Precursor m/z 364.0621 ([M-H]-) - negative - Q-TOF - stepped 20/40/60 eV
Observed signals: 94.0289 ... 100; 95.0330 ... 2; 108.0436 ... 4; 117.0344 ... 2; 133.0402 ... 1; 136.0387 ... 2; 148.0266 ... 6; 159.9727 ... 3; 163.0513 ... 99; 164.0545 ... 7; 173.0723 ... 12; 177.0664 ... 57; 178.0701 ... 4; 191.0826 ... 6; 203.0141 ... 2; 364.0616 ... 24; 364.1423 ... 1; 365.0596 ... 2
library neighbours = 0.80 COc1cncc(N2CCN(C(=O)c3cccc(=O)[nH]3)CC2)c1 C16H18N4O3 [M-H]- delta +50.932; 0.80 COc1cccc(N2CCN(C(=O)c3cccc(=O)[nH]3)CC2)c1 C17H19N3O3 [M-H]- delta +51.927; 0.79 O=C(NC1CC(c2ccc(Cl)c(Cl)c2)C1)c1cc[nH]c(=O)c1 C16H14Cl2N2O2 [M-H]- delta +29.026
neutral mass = 365.0698
formula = C17H17Cl2N3O2
precursor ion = C17H16Cl2N3O2-
fragments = 191.0826 C10H11N2O2-; 177.0664 C9H9N2O2-; 173.0723 C10H9N2O-; 163.0513 C8H7N2O2-; 94.0289 C5H4NO-
smiles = CC1CN(c2cc(Cl)ccc2Cl)CCN1C(=O)c1cccc(=O)[nH]1
